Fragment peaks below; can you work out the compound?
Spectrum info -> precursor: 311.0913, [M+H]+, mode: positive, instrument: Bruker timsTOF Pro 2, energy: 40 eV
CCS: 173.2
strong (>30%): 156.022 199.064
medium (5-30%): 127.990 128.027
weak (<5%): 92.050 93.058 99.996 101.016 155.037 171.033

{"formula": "C13H15ClN4O3", "smiles": "CCn1cc(Cl)cc1C(=O)NCCn1cnc(C(=O)O)c1"}
